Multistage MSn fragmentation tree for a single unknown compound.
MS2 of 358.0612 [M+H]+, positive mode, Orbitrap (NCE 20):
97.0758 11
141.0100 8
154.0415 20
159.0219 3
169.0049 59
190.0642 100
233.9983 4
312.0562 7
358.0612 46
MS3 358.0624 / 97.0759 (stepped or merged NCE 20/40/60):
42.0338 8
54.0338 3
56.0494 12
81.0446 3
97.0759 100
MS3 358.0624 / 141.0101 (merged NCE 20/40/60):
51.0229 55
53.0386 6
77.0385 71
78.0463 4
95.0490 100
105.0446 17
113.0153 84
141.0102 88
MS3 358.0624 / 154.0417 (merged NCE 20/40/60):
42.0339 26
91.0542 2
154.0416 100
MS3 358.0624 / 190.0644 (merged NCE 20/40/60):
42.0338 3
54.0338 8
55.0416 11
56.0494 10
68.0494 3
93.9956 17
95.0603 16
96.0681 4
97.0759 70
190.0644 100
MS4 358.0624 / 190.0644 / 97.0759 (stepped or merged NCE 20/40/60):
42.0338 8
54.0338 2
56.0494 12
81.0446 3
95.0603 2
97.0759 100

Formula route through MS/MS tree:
C14H17ClN3O4S+, minus C9H8ClNO4S gives C5H9N2+
C14H17ClN3O4S+, minus C7H11N3O3S gives C7H6ClO+
C14H17ClN3O4S+, minus C6H8N2O4S gives C8H9ClN+
C14H17ClN3O4S+, minus C8H5ClO2 gives C6H12N3O2S+, minus CH3NO2S gives C5H9N2+
Which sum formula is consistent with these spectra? C14H16ClN3O4S. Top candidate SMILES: Cc1cnn(C)c1S(=O)(=O)N(C)C(C(=O)O)c1ccccc1Cl.
